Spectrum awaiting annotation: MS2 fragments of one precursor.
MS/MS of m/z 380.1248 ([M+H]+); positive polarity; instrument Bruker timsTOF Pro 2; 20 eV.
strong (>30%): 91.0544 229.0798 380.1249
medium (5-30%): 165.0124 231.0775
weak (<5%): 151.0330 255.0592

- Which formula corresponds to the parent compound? C18H19F2N3O2S
- Anyone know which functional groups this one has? amide; alcohol; benzene ring; thiophene; pyrazole
- Proposed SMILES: Cc1nn(Cc2ccccc2)c2sc(C(=O)NCCC(O)C(F)F)cc12
